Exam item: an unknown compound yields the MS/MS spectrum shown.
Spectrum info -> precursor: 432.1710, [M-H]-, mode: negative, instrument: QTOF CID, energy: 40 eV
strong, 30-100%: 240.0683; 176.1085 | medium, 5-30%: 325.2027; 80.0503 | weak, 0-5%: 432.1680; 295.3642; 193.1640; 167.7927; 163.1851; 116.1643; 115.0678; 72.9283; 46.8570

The [M-H]- assignment implies a neutral mass of 432.1710 + 1.0073 = 433.1783 Da.
The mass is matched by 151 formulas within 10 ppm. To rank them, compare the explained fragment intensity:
C20H33ClFN3S2 -1.3 ppm, 94%
C19H25FN7O2P -2.0 ppm, 94%
C14H28N9O3PS +2.2 ppm, 94%
C20H25ClFN7O -2.4 ppm, 94%
C20H27N5O4S -0.2 ppm, 92%
Coverage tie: C20H27N5O4S and C20H33ClFN3S2. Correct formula C20H27N5O4S, mass error -0.2 ppm, RDBE 10.
MS2 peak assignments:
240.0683 C11H14NO3S-, loss of C9H12N4O
176.1085 C11H14NO-, loss of C9H12N4O3S
80.0503 C5H6N-, loss of C15H20N4O4S
These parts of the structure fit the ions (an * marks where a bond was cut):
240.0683 *S(=O)(=O)c1ccc(C(=O)N(CC)CC)cc1
176.1085 *c1ccc(C(=O)N(CC)CC)cc1
80.0503 *C1CCCN(*)C1
Note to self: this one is CCN(CC)C(=O)c1ccc(S(=O)(=O)N2CCCC(c3cc(C(N)=O)[nH]n3)C2)cc1, C20H27N5O4S.
